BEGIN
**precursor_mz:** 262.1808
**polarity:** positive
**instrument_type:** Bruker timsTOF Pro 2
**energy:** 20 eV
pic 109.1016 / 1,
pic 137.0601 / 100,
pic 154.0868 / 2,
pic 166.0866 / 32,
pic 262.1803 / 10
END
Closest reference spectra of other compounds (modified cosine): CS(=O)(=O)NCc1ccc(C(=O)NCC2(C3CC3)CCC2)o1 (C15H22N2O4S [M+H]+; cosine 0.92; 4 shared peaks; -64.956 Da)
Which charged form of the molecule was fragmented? [M+H-H2O]+
Which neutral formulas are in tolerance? C16H25NO3 (+2.3 ppm), C10H26N5O2P (+6.0 ppm), C14H22FN5 (-6.6 ppm), C13H29NO3S (-9.8 ppm); 9 CHNOPSFCl formulas within 10 ppm
What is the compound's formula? C16H25NO3
Number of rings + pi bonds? 5
What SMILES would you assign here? CC(C)c1ccoc1C(=O)NCC1(O)CCCC1(C)C
